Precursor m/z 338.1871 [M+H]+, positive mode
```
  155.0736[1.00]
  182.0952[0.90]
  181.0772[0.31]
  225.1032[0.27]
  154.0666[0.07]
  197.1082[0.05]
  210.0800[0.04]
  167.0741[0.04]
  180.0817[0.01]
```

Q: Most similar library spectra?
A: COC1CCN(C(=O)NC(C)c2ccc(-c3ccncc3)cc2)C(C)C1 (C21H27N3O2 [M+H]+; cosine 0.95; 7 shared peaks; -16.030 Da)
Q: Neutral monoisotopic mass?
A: 337.1790
Q: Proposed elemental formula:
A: C20H23N3O2
Q: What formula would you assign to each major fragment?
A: 225.1032 C14H13N2O+; 197.1082 C13H13N2+; 181.0772 C12H9N2+; 155.0736 C11H9N+; 154.0666 C11H8N+
Q: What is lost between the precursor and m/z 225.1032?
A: C6H11NO
Q: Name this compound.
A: 1-methyl-2-oxo-N-{1-[4-(pyridin-4-yl)phenyl]ethyl}piperidine-3-carboxamide
Q: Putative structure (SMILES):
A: c1cc(-c2ccncc2)ccc1C(C)NC(=O)C1CCCN(C)C1=O
Q: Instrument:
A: Bruker timsTOF Pro 2
Q: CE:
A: 60 eV
Q: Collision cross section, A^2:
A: 192.8
